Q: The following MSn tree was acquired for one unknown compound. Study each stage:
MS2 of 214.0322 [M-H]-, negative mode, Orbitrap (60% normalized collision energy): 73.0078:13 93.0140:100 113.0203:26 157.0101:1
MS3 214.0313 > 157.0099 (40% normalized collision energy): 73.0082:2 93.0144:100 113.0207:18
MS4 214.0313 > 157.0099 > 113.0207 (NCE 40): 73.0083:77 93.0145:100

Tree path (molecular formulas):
C9H6F2NO3- -(C2H3NO)-> C7H3F2O2- -(CO2)-> C6H3F2-
Give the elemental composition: C9H7F2NO3
Proposed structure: O=C(O)CNC(=O)c1cc(F)cc(F)c1
